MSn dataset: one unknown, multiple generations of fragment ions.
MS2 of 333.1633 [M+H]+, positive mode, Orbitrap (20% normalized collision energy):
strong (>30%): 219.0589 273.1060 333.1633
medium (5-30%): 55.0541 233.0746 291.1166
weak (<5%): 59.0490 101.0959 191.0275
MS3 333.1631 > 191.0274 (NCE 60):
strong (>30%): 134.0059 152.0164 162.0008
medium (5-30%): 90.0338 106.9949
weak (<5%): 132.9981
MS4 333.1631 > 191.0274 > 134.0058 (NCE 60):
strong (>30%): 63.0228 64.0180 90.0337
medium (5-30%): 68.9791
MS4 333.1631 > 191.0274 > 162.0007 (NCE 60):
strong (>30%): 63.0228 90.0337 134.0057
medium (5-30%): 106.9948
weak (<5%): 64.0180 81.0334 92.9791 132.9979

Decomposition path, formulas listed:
C18H25N2O2S+ -(C9H18O)-> C9H7N2OS+ -(C2H3NO)-> C7H4NS+
C18H25N2O2S+ -(C9H18O)-> C9H7N2OS+ -(CH3N)-> C8H4NOS+
formula: C18H24N2O2S
smiles: CC(C)OCCCn1c(SCC2CC2)nc2ccccc2c1=O
